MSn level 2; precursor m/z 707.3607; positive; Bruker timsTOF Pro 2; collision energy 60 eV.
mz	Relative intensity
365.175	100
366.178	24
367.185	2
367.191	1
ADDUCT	[2M+Na]+
NEUTRAL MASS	342.1856
FORMULA	C19H23FN4O
PRECURSOR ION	C38H46F2N8NaO2+
FRAGMENTS	365.175 C19H23FN4NaO+
